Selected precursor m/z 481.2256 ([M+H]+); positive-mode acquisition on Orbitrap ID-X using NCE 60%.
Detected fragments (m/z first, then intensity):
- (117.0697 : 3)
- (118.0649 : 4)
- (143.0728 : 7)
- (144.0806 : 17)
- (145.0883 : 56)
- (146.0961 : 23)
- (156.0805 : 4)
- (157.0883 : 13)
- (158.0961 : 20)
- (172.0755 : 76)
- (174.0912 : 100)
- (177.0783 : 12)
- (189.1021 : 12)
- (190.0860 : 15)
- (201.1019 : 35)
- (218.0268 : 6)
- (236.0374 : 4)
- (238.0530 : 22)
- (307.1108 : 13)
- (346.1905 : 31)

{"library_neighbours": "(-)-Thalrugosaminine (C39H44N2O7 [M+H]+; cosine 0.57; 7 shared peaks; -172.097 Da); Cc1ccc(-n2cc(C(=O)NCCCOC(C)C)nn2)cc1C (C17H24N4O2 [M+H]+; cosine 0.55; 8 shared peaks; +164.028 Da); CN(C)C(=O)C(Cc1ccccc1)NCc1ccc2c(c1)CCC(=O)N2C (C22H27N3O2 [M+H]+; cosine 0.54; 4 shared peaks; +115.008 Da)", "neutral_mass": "480.2195", "formula": "C26H32N4O3S", "fragments": "346.1905 C22H24N3O+, 238.0530 C11H12NO3S+, 201.1019 C12H13N2O+, 174.0912 C11H12NO+, 172.0755 C11H10NO+, 158.0961 C11H12N+, 146.0961 C10H12N+, 145.0883 C10H11N+", "smiles": "c1cc2[nH]cc(CCNC(=O)c3ccc(N4CCCC4)c(S(=O)(=O)N4CCCC4)c3)c2cc1C", "name": "N-[2-(5-METHYL-1H-INDOL-3-YL)ETHYL]-4-(PYRROLIDIN-1-YL)-3-(PYRROLIDINE-1-SULFONYL)BENZAMIDE"}
